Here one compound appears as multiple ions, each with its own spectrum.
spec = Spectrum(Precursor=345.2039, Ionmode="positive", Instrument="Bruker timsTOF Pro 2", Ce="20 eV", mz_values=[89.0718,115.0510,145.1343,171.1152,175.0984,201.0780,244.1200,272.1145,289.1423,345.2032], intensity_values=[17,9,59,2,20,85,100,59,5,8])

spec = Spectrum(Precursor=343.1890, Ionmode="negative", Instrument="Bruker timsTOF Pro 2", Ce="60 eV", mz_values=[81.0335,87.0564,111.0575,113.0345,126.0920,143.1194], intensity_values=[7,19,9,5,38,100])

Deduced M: 344.1966 from 345.2039 as [M+H]+, 344.1963 from 343.1890 as [M-H]-.
{"formula": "C17H24N6O2", "fragments": "from the [M+H]+ precursor, 272.1145 C13H14N5O2+, 244.1200 C12H14N5O+, 201.0780 C10H9N4O+, 175.0984 C9H11N4+, 145.1343 C7H17N2O+", "smiles": "CC(NC(=O)Nc1cnn(Cc2ccccn2)c1)C(=O)NC(C)(C)C"}
